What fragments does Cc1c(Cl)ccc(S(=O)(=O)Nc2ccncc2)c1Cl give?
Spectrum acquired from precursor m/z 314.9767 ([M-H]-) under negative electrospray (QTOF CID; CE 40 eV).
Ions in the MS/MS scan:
92.0386 100 C5H4N2-
93.0468 45 C5H5N2-
179.0616 37
215.0377 16
91.0307 15 C5H3N2-
314.9777 15 C12H9Cl2N2O2S-
66.0349 4
77.9642 2 NO2S-
